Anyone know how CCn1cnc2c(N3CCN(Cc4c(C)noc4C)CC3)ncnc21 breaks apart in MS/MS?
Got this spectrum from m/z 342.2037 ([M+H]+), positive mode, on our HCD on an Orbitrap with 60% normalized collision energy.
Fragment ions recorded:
Abundant (over 30%) | 68.049
Less abundant (5 to 30%) | 43.018,110.060,164.093,190.109
Low abundance (up to 5%) | 136.062,162.077,233.151
